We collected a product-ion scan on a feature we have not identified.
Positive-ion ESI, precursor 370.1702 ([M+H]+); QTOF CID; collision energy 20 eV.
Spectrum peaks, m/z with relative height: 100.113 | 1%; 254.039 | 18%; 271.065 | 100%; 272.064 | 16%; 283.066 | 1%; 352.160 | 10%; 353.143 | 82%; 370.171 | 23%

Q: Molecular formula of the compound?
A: C19H23N5OS
Q: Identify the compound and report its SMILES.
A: CCC(N)(CC)CNC(=O)c1csc(-c2cnn(-c3ccccc3)c2)n1
Q: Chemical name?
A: N-(2-amino-2-ethylbutyl)-2-(1-phenyl-1H-pyrazol-4-yl)-1,3-thiazole-4-carboxamide
